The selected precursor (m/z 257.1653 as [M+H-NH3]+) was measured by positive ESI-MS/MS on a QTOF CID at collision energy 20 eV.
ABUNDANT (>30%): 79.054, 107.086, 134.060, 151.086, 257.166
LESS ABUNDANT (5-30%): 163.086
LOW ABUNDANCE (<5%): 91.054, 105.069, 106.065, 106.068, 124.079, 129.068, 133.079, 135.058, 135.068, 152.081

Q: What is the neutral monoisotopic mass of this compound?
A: 273.1841
Q: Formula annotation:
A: C16H23N3O
Q: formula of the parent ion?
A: C16H21N2O+
Q: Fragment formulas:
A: 163.086 C9H11N2O+; 151.086 C8H11N2O+; 134.060 C8H8NO+; 107.086 C8H11+; 79.054 C6H7+
Q: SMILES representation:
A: c1(C(=O)NC2CCC3(CC2)CC3N)cc(C)c(C)cn1
